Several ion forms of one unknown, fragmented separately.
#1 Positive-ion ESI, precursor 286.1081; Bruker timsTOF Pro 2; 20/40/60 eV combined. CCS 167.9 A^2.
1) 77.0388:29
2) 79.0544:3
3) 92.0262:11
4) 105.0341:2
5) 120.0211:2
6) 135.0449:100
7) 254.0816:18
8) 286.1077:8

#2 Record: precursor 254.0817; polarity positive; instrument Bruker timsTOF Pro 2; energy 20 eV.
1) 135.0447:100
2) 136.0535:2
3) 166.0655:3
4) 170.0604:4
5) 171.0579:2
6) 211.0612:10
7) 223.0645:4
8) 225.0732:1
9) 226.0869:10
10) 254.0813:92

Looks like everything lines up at 285.1008 from 286.1081 as [M+H]+, 285.1006 from 254.0817 as [M+H-CH3OH]+ neutral.
Which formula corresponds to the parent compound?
C16H15NO4
Write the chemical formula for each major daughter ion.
from the [M+H-CH3OH]+ precursor, 226.0869 C14H12NO2+; 223.0645 C14H9NO2+; 211.0612 C13H9NO2+; 135.0447 C8H7O2+
What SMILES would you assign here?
COC(=O)c1cccc(NC(=O)c2ccccc2OC)c1
